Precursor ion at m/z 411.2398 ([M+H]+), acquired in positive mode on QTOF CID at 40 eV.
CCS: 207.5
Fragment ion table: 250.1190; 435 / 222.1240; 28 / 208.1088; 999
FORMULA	C23H30N4O3
FRAGMENTS	250.1190 C12H16N3O3+, 208.1088 C10H14N3O2+
GROUPS	amide; benzene ring; morpholine; pyrimidine
SMILES	Cc1nc(N2CCOCC2)[nH]c(=O)c1CCC(=O)NCC1(c2ccccc2)CCC1
